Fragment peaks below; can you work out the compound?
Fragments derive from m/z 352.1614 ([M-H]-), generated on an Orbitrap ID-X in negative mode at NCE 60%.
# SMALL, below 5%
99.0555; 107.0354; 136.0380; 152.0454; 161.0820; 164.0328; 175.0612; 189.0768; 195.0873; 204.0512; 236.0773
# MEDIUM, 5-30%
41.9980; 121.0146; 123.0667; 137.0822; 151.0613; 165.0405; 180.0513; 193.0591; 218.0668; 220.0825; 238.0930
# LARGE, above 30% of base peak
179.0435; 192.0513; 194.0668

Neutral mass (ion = [M-H]-): 352.1614 + 1.0073 = 353.1687 Da.
My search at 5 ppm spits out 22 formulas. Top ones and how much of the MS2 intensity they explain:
C14H26F2N3O3P +2.0 ppm, 86%
C15H31NO4S2 -2.2 ppm, 93%
C15H23N5O5 -3.5 ppm, 100%
Result: C15H23N5O5 explains the most MS/MS signal at -3.5 ppm, RDBE 7.
Interpreting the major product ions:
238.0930 C9H12N5O3-, loss of C6H10O2
236.0773 C9H10N5O3-, loss of C6H12O2
220.0825 C9H10N5O2-, loss of C6H12O3
218.0668 C9H8N5O2-, loss of C6H14O3
194.0668 C7H8N5O2-, loss of C8H14O3
192.0513 C7H6N5O2-, loss of C8H16O3
180.0513 C6H6N5O2-, loss of C9H16O3
165.0405 C6H5N4O2-, loss of C9H17NO3
41.9980 CNO-, loss of C14H22N4O4; cyanate
Cleaved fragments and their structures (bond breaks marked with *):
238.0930 *n1c(NCC(C)O)nc2c1c(=O)[nH]c(=O)n2C
236.0773 *n1c(NCC(C)O)nc2c1c(=O)[nH]c(=O)n2C
220.0825 *C(C)CNc1nc2c(c(=O)[nH]c(=O)n2C)n1*
218.0668 *C(C)CNc1nc2c(c(=O)[nH]c(=O)n2C)n1*
Annotation: C(OCC=C)C(O)Cn1c(NCC(C)O)nc2c1c(=O)[nH]c(=O)n2C, C15H23N5O5
